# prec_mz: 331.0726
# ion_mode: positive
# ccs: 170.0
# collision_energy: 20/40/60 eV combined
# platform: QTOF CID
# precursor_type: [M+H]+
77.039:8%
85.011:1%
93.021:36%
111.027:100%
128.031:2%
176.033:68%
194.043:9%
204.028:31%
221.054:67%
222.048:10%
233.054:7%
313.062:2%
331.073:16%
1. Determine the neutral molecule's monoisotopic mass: 330.0650
2. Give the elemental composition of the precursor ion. C14H14F3N2O2S+
3. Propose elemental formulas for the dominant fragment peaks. 176.033 C7H5F3NO+, 93.021 C5H3NO+
4. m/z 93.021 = C5H3NO+
5. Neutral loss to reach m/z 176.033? C7H9NOS
6. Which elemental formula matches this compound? C14H13F3N2O2S
7. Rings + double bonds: 8
8. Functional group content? amide, pyridine, thiophene, trifluoromethyl
9. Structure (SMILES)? O=C(NCCc1cccs1)c1cccc(OCC(F)(F)F)n1
